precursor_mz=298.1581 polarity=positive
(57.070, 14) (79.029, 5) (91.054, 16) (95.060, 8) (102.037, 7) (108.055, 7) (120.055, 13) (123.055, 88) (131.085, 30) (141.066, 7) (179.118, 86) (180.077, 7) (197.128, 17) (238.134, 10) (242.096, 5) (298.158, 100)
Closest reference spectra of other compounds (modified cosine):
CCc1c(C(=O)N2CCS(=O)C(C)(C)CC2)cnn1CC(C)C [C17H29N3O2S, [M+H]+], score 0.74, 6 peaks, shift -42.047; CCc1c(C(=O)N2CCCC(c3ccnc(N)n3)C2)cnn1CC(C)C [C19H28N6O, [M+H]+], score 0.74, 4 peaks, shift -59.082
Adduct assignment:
[M+H]+
Formula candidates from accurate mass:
C13H25ClFNO3 (+0.4 ppm), C14H23N3O2S (-0.9 ppm), C15H24NO3P (+4.9 ppm); 11 CHNOPSFCl formulas within 5 ppm
What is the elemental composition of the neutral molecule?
C14H23N3O2S
Structure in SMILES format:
CCc1c(C(=O)N2CC[S+]([O-])CC2)cnn1CC(C)C
Which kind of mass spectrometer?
Orbitrap ID-X
Which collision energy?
merged NCE 20/30/45/60
